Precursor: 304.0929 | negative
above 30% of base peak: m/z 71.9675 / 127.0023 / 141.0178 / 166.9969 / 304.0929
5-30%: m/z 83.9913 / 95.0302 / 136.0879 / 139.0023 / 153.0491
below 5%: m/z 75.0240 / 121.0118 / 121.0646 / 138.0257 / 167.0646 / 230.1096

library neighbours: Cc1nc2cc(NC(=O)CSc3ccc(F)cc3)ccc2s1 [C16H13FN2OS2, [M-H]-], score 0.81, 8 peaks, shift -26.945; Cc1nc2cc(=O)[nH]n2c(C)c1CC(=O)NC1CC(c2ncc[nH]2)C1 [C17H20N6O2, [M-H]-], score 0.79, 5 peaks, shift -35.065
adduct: [M-H]-
formula: C15H16FN3OS
precursor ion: C15H15FN3OS-
rdbe: 9
smiles: Cn1nc2c(c1NC(=O)CSc1ccc(F)cc1)CCC2
instrument: Orbitrap ID-X, MSn scans merged into one pseudo-MS2
collision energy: NCE 20/30/40/60 merged
